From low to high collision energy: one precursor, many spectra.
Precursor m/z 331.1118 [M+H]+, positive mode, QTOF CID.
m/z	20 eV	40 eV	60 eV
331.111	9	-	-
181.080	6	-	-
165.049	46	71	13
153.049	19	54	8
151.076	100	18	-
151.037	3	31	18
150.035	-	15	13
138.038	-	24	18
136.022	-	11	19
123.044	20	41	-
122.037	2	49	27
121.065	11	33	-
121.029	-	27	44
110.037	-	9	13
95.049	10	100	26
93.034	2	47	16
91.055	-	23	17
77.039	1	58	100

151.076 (C9H11O2+) is most intense at low collision energy but is overtaken by 77.039 (C6H5+) at high collision energy.
{"formula": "C17H18N2O3S", "smiles": "CCOc1ccccc1OCC(=O)Nc1sc(C)c(C)c1C#N"}
